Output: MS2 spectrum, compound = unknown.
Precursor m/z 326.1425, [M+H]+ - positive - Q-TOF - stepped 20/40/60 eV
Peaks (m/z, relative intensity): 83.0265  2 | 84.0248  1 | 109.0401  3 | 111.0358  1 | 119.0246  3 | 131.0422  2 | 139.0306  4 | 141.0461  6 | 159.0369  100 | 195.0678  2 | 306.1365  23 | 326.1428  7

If [M+H]+ is correct, the neutral compound is 326.1425 - 1.0073 = 325.1352 Da.
Of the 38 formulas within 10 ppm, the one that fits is C14H17F2N5O2 (+0.6 ppm, RDBE 8).
Annotated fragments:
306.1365 C14H17FN5O2+, loss of hydrogen fluoride (FH)
159.0369 C6H5F2N2O+, loss of C8H13N3O
141.0461 C6H6FN2O+, loss of C8H12FN3O
139.0306 C6H4FN2O+, loss of C8H14FN3O
109.0401 C5H5N2O+, loss of C9H13F2N3O
Fragmentation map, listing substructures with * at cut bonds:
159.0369 *C(=O)c1cnn(C)c1C(F)F
Taken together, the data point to 1-[5-(difluoromethyl)-1-methyl-1H-pyrazole-4-carbonyl]-4-(3-methyl-1,2,4-oxadiazol-5-yl)piperidine (C14H17F2N5O2; Cc1noc(C2CCN(C(=O)c3cnn(C)c3C(F)F)CC2)n1).
